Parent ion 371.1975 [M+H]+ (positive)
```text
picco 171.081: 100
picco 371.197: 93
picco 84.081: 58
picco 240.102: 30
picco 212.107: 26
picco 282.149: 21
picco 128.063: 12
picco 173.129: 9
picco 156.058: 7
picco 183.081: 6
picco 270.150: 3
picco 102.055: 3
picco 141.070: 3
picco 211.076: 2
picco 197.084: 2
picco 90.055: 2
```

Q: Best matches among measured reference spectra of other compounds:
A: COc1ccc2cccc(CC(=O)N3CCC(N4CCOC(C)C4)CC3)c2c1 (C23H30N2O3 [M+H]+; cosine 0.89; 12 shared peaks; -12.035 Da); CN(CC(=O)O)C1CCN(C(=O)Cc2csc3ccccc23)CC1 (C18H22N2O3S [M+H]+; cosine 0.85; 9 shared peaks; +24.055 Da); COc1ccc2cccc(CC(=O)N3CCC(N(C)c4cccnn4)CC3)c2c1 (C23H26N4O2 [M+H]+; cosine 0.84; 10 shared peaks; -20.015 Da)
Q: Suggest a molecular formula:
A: C21H26N2O4
Q: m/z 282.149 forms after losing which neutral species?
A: C3H7NO2
Q: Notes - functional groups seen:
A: carboxylic acid, amide, methoxy, tertiary amine, benzene ring, piperidine
Q: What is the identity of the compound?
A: 2-({1-[2-(7-methoxynaphthalen-1-yl)acetyl]piperidin-4-yl}(methyl)amino)acetic acid
Q: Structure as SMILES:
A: COc1ccc2cccc(CC(=O)N3CCC(N(C)CC(=O)O)CC3)c2c1
Q: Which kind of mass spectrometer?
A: Bruker timsTOF Pro 2
Q: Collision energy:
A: stepped 20/40/60 eV
Q: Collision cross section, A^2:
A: 181.3
